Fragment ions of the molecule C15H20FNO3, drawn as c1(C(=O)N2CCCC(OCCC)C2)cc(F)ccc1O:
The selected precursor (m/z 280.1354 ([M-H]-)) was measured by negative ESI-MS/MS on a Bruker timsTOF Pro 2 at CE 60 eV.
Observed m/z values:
Product m/z	height [%]	label
111.025	100	C6H4FO-
110.017	20	C6H3FO-
109.011	11	C6H2FO-
91.020	8
130.028	5	C8H4NO-
Collision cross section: 165.4
